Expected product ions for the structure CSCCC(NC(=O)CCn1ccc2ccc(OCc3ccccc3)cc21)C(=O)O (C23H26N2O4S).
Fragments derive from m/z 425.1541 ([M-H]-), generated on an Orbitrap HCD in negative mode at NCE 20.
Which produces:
131.0365 15 C8H5NO-
148.0425 22 C5H10NO2S-
154.0496 4 C7H8NO3-
202.0526 100
222.0907 13 C15H12NO-
334.0971 4
425.1514 20 C23H25N2O4S-
